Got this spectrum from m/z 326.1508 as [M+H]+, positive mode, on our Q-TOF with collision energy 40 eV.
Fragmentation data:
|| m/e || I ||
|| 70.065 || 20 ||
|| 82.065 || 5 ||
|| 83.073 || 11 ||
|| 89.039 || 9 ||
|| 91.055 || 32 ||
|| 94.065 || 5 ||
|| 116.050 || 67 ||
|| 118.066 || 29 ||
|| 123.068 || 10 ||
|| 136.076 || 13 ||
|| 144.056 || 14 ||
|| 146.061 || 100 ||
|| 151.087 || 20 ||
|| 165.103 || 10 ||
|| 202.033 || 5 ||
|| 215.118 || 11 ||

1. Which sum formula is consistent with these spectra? C18H19N3O3
2. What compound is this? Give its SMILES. Cc1cc(C2CCCN2C(=O)COc2ccc(CC#N)cc2)no1
